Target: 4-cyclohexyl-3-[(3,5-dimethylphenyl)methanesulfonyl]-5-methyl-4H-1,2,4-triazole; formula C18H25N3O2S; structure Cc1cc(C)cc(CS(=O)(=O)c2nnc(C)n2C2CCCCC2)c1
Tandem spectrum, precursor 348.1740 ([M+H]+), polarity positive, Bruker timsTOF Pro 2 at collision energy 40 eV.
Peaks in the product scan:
{"peak_list": [[83.086, 2, "C6H11+"], [91.055, 5, "C7H7+"], [96.056, 23, "C4H6N3+"], [119.086, 100, "C9H11+"], [202.135, 45]]}
